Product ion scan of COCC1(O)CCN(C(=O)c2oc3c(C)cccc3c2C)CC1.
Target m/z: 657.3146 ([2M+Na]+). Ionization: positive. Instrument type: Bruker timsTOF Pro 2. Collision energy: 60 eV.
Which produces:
165.092 11
189.079 3 C11H11NO2+
340.153 100 C18H23NNaO4+
